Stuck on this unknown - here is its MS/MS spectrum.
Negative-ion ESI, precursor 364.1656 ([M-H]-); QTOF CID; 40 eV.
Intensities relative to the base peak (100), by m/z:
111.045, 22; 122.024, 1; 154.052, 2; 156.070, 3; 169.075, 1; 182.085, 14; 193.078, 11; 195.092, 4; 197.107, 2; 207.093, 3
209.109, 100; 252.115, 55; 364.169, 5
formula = C21H23N3O3
name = 1-[5-(methoxymethyl)furan-2-carbonyl]-2-(4-phenyl-1H-imidazol-2-yl)piperidine
smiles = COCc1ccc(C(=O)N2CCCCC2c2nc(-c3ccccc3)c[nH]2)o1
